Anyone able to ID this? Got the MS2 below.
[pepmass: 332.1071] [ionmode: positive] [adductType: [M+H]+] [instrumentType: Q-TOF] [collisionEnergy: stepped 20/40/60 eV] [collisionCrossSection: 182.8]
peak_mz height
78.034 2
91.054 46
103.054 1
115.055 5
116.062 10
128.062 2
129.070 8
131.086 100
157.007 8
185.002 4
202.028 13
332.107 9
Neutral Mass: 331.0991
Precursor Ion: C16H18N3O3S+
Fragments: 131.086 C10H11+; 116.062 C9H8+; 91.054 C7H7+
Diagnostic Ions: 91.054 = benzyl/tropylium
Formula: C16H17N3O3S
Rdbe: 10
Groups: amide; sulfonamide; benzene ring; pyridine
Smiles: NS(=O)(=O)c1ccc(C(=O)NC2CCc3ccccc3C2)nc1
